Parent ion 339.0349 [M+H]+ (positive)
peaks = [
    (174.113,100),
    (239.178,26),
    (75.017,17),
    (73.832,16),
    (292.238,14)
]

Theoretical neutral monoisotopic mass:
338.0266
Which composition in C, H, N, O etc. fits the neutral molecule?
C14H15BrN2O3
functional_groups:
amide, nitrile, benzene ring, aryl bromide
Proposed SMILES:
CC(CC#N)N(C)C(=O)c1cc(Br)c2c(c1)OCCO2
Annotated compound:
8-bromo-N-(1-cyanopropan-2-yl)-N-methyl-2,3-dihydro-1,4-benzodioxine-6-carboxamide
Which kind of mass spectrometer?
Bruker timsTOF Pro 2
Energy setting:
40 eV
Collision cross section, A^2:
188.5
